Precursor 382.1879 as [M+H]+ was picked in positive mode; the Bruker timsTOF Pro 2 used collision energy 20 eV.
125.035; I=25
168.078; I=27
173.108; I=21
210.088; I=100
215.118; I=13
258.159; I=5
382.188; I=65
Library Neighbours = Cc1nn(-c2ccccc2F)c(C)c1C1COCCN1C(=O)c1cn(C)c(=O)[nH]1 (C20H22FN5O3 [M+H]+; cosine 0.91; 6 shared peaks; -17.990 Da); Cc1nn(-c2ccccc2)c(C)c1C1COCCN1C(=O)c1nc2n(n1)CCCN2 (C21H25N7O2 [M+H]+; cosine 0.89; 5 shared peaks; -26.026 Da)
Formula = C20H23N5O3
Fragments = 210.088 C9H12N3O3+; 168.078 C7H10N3O2+; 125.035 C5H5N2O2+
Name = 4-[3-(3,5-dimethyl-1-phenyl-1H-pyrazol-4-yl)morpholine-4-carbonyl]-1-methyl-2,3-dihydro-1H-imidazol-2-one
Smiles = Cc1nn(-c2ccccc2)c(C)c1C1COCCN1C(=O)c1cn(C)c(=O)[nH]1
